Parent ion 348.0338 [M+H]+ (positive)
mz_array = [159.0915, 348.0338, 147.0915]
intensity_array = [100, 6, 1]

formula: C15H14BrN3O2
fragments: 159.0915 C10H11N2+
rdbe: 10
groups: amide, benzene ring, furan, pyrazole, aryl bromide
smiles: CCn1nc(CNC(=O)c2ccc(Br)o2)c2ccccc21
name: 5-BROMO-N-[(1-ETHYL-1H-INDAZOL-3-YL)METHYL]FURAN-2-CARBOXAMIDE
instrument: Orbitrap ID-X
collision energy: NCE 15
